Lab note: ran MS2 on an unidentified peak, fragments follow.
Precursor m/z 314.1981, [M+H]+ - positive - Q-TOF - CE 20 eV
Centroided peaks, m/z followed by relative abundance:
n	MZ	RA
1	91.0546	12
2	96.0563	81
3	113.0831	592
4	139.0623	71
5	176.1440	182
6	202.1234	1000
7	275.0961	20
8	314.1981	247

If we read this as [M+H]+, the neutral should be 314.1981 - 1.0073 = 313.1908 Da.
Considering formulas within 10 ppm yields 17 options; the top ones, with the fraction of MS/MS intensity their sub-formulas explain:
C17H23N5O +1.8 ppm, 99%
C14H24FN5O2 -1.9 ppm, 48%
C12H23F4N5 +6.0 ppm, 85%
C16H27NO5 +6.1 ppm, 48%
Best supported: C17H23N5O, mass error +1.8 ppm, RDBE 9.
Assigned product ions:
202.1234 C13H16NO+, loss of C4H8N4
176.1440 C12H18N+, loss of C5H6N4O
139.0623 C5H7N4O+, loss of C12H17N
113.0831 C4H9N4+, loss of C13H15NO
96.0563 C4H6N3+, loss of C13H18N2O
Assign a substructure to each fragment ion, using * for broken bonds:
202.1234 *C(=O)N1CCCC1(C)Cc1ccccc1
176.1440 *N1CCCC1(C)Cc1ccccc1
139.0623 *C(=O)NCc1ncn(C)n1
113.0831 *NCc1ncn(C)n1
Formula C17H23N5O - structure Cn1cnc(CNC(=O)N2CCCC2(C)Cc2ccccc2)n1.
